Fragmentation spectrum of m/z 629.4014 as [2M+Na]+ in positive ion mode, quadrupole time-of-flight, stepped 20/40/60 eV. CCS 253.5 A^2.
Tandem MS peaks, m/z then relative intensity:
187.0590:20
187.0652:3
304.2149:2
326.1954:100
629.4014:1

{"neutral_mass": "303.2059", "formula": "C16H25N5O", "precursor_ion": "C32H50N10NaO2+", "smiles": "O=C(NCc1nnc2n1CCC2)N1CCC2CCCCC2C1", "name": "N-({5H,6H,7H-pyrrolo[2,1-c][1,2,4]triazol-3-yl}methyl)-decahydroisoquinoline-2-carboxamide"}
